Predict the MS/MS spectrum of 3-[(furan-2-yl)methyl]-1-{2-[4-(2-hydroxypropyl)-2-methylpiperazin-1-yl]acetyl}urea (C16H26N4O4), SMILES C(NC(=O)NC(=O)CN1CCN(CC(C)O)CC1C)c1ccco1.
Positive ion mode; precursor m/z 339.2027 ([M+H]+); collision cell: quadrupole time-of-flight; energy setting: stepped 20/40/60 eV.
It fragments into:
mz = 84.081; 98.097; 111.092; 112.100; 114.092; 139.123; 156.126; 171.150; 216.171; 242.151
Relative = 3; 2; 9; 6; 9; 3; 10; 30; 3; 100
Ion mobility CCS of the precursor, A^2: 186.2
